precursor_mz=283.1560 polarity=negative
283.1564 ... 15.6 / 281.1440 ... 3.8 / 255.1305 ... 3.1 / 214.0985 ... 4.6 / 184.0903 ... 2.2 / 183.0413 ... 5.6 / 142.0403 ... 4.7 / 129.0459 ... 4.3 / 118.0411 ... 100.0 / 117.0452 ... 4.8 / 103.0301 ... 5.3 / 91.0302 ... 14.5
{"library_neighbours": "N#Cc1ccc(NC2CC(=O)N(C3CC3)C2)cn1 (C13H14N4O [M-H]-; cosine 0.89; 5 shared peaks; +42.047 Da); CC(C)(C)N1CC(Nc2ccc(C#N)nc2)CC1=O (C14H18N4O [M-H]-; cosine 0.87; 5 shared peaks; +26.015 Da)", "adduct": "[M-H]-", "candidate_formulas": "C16H20N4O (-1.5 ppm), C11H20F4N4 (+3.1 ppm), C15H25ClN2O (-8.0 ppm); 17 CHNOPSFCl formulas within 10 ppm", "formula": "C16H20N4O", "precursor_ion": "C16H19N4O-", "fragments": "118.0411 C6H4N3-; 103.0301 C6H3N2-; 91.0302 C5H3N2-", "groups": "amide, nitrile, pyridine, pyrrolidine", "smiles": "N#Cc1ccc(NC2CCC(C(=O)N3CCCC3)C2)cn1", "instrument": "Bruker timsTOF Pro 2", "collision_energy": "40 eV", "ccs": "171.6"}
